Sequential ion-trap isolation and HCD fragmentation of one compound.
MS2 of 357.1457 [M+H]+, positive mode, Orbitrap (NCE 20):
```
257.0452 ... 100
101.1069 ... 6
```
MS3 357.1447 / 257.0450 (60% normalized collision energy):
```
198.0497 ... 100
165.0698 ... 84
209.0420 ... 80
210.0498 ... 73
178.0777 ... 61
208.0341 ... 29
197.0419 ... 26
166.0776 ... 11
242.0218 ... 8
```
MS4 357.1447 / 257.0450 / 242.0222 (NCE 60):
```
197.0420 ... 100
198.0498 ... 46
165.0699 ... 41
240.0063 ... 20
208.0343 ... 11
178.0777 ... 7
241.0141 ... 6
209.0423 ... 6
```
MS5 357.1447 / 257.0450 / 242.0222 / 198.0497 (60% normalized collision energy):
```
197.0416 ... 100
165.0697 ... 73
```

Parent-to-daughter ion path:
C20H25N2S2+, minus C5H12N2 gives C15H13S2+, minus CH3 gives C14H10S2+, minus CS gives C13H10S+
1. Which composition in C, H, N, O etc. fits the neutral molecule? C20H24N2S2
2. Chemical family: Dibenzothiepins
3. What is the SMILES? c1cccc2c1Sc1ccc(SC)cc1C(N1CCN(C)CC1)C2
